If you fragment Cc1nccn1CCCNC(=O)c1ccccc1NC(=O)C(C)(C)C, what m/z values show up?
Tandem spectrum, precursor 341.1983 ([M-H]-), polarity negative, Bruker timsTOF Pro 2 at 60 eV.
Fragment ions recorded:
+++ [over 30%]: 81.046 [C4H5N2-] 92.051 [C6H6N-]
++ [5 to 30%]: 101.060 120.045 [C7H6NO-] 160.076 [C10H10NO-] 176.108 [C11H14NO-] 201.105 [C12H13N2O-]
+ [up to 5%]: 118.029 [C7H4NO-] 144.048 159.070 174.092 [C11H12NO-]
CCS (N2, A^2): 202.6
